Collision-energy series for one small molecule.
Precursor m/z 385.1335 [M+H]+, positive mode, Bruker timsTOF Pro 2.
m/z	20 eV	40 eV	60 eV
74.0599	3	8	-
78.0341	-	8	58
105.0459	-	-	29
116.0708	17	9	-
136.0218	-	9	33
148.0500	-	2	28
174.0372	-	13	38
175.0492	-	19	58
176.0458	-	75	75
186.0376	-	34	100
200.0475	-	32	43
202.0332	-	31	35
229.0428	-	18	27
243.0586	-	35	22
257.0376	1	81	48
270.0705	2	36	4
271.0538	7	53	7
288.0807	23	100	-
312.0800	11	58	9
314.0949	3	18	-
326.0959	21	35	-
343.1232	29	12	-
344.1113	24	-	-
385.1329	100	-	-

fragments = 343.1232 C17H19N4O2S+, 326.0959 C17H16N3O2S+, 314.0949 C16H16N3O2S+, 312.0800 C16H14N3O2S+, 288.0807 C14H14N3O2S+, 271.0538 C14H11N2O2S+, 270.0705 C14H12N3OS+, 257.0376 C13H9N2O2S+
formula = C19H20N4O3S
name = N-(1-acetylazetidin-3-yl)-6-(2,5-dimethylthiophen-3-yl)-3-methyl-[1,2]oxazolo[5,4-b]pyridine-4-carboxamide
smiles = c1(C)cc(-c2cc(C(=O)NC3CN(C(C)=O)C3)c3c(C)noc3n2)c(C)s1
